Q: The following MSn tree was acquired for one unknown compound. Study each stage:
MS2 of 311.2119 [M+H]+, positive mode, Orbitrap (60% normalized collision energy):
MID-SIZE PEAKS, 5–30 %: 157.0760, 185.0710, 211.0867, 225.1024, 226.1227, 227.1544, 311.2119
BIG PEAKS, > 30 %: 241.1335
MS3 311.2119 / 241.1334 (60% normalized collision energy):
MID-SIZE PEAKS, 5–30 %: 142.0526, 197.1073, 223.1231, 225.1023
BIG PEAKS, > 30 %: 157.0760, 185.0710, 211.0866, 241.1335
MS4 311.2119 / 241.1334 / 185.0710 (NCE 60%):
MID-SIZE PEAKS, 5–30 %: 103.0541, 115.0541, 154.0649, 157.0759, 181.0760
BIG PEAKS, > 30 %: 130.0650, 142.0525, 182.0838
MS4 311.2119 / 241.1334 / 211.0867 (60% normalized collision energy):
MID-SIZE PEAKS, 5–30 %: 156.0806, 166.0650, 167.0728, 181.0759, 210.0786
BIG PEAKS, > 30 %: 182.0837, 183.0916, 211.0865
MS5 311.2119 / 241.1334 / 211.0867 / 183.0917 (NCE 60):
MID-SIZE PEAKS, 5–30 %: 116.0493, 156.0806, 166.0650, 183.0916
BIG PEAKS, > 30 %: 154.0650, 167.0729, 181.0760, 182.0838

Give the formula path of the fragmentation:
C20H27N2O+, minus C5H10 gives C15H17N2O+, minus C4H8 gives C11H9N2O+
C20H27N2O+, minus C5H10 gives C15H17N2O+, minus C2H6 gives C13H11N2O+, minus CO gives C12H11N2+
Question: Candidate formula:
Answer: C20H26N2O
Question: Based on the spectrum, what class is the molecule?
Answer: Organoheterocyclic compounds > Quinolines and derivatives > Benzoquinolines
Question: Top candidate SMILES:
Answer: CCCCCNc1c2c(nc3ccccc13)CC(C)(C)CC2=O
Question: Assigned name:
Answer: 3,3-dimethyl-9-(pentylamino)-3,4-dihydro-1(2H)-acridinone
